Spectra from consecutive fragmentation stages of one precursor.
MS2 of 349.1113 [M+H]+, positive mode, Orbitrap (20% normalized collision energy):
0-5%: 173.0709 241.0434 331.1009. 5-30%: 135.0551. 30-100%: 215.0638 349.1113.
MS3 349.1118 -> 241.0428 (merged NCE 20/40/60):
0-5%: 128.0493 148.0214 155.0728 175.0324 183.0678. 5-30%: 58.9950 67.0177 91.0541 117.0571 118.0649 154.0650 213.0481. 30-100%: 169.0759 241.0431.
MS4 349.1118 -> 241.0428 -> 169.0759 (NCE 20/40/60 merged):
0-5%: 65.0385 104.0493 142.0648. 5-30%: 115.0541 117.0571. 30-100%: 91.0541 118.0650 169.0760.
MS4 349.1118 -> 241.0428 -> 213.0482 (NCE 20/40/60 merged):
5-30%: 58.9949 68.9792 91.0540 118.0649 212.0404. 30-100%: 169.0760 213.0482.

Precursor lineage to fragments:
C19H17N4OS+ -(C6H8N2)-> C13H9N2OS+ -(CO)-> C12H9N2S+
Assigned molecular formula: C19H16N4OS. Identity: SDCCGSBI-0133601.P001. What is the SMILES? Cc1ccnc(NC(=O)c2sc3nc(-c4ccccc4)cn3c2C)c1.
